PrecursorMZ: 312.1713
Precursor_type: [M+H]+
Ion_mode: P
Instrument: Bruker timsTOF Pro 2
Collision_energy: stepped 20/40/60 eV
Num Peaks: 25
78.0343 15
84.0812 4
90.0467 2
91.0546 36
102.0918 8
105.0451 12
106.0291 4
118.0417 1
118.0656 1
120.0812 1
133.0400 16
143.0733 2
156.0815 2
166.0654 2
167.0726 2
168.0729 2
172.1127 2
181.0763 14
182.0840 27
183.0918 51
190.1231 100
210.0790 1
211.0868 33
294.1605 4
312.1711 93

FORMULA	C18H21N3O2
SMILES	O=C(Nc1cccnc1)C(c1ccccc1)N1CCC(O)CC1
